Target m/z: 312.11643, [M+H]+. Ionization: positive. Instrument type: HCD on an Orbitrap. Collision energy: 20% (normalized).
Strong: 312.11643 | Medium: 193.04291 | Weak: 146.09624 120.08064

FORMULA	C17H17N3OS
FRAGMENTS	193.04291 C9H9N2OS+
RDBE	11
GROUPS	phenol; aniline nitrogen; benzene ring; piperazine; thiazole
SMILES	Oc1ccc2nc(N3CCN(c4ccccc4)CC3)sc2c1
NAME	2-(4-phenylpiperazin-1-yl)benzo[d]thiazol-6-ol
